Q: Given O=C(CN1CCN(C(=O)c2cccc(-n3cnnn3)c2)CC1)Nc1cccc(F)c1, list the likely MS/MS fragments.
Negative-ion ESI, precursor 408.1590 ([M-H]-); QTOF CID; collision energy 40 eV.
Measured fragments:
- strong (over 30%): 172.051, 186.067, 229.110, 241.110, 243.126, 380.153
- medium (5 to 30%): 110.041, 116.039, 117.046, 160.052, 188.081, 198.066, 200.080, 227.094
- weak (up to 5%): 215.098, 269.105
Collision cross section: 194.2
